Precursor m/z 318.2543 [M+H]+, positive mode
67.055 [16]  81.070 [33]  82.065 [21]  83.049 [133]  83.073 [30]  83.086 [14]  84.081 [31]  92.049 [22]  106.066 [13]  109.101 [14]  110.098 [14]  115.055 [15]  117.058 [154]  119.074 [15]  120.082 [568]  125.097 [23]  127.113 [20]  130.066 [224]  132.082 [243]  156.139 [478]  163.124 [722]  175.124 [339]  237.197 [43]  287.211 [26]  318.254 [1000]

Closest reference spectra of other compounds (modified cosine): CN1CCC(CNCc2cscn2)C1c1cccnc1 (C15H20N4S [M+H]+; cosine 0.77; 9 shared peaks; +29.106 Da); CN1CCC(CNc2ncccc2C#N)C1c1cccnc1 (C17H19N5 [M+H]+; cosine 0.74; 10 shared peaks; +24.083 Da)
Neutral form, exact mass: 317.2467
Molecular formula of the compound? C19H31N3O
Total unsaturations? 6
Which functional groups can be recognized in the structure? secondary amine, tertiary amine, pyridine, pyrrolidine
Q: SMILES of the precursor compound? CC(CC1CCOCC1)NCC1CCN(C)C1c1cccnc1
Which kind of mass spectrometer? Bruker timsTOF Pro 2
Energy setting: 20/40/60 eV combined
CCS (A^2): 181.9
